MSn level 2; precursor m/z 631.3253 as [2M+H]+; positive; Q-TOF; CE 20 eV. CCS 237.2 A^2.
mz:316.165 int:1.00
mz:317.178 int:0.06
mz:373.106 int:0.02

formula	C17H21N3O3
precursor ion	C34H43N6O6+
fragments	316.165 C17H22N3O3+
